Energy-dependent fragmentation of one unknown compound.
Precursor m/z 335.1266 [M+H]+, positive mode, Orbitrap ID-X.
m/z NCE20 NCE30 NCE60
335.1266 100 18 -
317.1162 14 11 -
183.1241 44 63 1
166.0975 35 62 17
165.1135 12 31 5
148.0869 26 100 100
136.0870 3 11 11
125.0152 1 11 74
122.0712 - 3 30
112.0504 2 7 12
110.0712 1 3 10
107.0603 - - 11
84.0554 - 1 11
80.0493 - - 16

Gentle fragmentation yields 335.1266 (C16H20ClN4O2+) as the main ion, while stronger fragmentation makes 148.0869 (C8H10N3+) the main ion.
1. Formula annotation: C16H19ClN4O2
2. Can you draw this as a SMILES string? C1CC(c2n[nH]c(C)n2)OC1CNC(=O)Cc1ccccc1Cl
